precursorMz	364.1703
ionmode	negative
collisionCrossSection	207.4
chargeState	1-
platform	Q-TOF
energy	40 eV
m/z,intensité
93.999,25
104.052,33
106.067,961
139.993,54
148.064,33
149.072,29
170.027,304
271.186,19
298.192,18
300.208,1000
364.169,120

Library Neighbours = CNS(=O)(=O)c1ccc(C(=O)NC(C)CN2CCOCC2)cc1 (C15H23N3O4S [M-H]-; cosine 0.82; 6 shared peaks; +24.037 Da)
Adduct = [M-H]-
Neutral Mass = 365.1773
Candidate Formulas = C18H27N3O3S (+0.7 ppm), C16H29FNO5P (+2.3 ppm), C15H28FN3O4S (-2.4 ppm); 53 CHNOPSFCl formulas within 10 ppm
Formula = C18H27N3O3S
Groups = amide, tertiary amine, sulfonamide, benzene ring, piperidine
Smiles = CNS(=O)(=O)c1ccc(C(=O)NC2CCN(C3CCCC3)CC2)cc1
